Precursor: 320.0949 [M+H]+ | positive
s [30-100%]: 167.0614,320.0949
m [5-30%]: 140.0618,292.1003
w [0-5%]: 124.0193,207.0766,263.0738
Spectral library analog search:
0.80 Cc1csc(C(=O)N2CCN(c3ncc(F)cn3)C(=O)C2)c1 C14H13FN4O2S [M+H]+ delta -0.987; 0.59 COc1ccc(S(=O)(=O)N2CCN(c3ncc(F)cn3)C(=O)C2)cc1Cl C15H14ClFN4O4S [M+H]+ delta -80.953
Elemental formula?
C14H11F2N5O2
Fragment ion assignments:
292.1003 C13H12F2N5O+, 167.0614 C8H8FN2O+, 140.0618 C6H7FN3+
Identity:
4-(5-Fluoropyridine-3-carbonyl)-1-(5-fluoropyrimidin-2-yl)piperazin-2-one
Proposed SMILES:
O=C(c1cncc(F)c1)N1CCN(c2ncc(F)cn2)C(=O)C1
MS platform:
Orbitrap ID-X
Energy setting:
20% (normalized)
